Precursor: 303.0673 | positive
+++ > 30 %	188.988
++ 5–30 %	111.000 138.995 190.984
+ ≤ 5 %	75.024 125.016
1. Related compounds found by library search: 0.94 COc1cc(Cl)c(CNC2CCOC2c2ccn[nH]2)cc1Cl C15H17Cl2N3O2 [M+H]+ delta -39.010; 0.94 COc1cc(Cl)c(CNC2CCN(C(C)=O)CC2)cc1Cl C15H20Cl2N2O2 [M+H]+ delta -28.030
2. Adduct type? [M+H]+
3. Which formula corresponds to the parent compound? C13H16Cl2N2O2
4. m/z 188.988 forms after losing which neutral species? C5H10N2O
5. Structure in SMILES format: C(N)(=O)C1CCN(Cc2cc(Cl)c(OC)cc2Cl)C1
6. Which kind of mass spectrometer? Bruker timsTOF Pro 2
7. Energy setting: 40 eV
